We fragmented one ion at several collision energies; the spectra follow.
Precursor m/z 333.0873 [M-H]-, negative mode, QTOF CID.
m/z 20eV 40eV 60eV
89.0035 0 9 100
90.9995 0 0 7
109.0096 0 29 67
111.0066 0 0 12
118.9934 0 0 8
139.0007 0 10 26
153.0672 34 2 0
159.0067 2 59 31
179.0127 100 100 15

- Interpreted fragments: 179.0127 C7H3F4O-; 159.0067 C7H2F3O-; 153.0672 C7H9N2O2-; 109.0096 C6H2FO-
- Which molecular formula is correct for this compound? C14H14F4N2O3
- Chemical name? 4-(difluoromethoxy)-2,6-difluoro-N-{[(2R)-6-oxopiperidin-2-yl]methyl}benzamide
- What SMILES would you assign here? O=C1CCCC(CNC(=O)c2c(F)cc(OC(F)F)cc2F)N1
